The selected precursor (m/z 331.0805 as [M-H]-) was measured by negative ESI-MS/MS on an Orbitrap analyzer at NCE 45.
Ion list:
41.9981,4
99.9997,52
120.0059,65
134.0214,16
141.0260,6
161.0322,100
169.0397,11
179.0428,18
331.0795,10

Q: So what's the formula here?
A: C16H11F3N4O
Q: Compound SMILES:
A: Cc1nc(C(=O)Nc2cccc3ncccc23)cc(C(F)(F)F)n1
